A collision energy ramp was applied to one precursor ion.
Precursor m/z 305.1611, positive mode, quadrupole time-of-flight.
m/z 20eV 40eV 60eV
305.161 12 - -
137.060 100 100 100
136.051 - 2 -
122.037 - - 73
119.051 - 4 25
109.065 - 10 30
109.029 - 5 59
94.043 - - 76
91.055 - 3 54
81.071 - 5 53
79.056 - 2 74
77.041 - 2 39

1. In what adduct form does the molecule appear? [M+H]+
2. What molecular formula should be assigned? C15H20N4O3
3. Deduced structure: CC(C)c1occc1C(=O)N1CCC(O)(Cn2ccnn2)C1
